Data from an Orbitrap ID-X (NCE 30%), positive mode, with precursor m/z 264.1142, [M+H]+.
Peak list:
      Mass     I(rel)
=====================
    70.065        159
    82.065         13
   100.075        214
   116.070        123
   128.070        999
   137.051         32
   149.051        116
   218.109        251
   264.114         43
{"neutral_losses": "CH2O2 (formic acid (or H2O + CO)) to 218.109", "formula": "C13H14FN3O2", "smiles": "OC(=O)C1CCCN1Cc1nc2c(F)cccc2[nH]1"}
